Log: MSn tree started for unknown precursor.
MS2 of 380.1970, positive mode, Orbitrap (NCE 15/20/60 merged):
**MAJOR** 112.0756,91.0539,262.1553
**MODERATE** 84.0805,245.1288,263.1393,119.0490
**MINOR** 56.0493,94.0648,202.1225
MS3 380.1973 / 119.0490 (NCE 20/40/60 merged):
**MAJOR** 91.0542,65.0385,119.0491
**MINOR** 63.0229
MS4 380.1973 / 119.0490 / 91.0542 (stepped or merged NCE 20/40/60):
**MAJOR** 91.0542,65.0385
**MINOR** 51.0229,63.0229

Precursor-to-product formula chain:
C22H26N3O3+, minus C14H19N3O2 gives C8H7O+, minus CO gives C7H7+
Question: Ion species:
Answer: [M+H]+
Question: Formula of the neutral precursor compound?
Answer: C22H25N3O3
Question: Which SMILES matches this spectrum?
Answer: O=C(NCc1ccccc1)C1CCN(C(=O)NC2COc3ccccc32)CC1
Question: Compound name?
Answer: N4-benzyl-N1-(2,3-dihydro-1-benzofuran-3-yl)piperidine-1,4-dicarboxamide
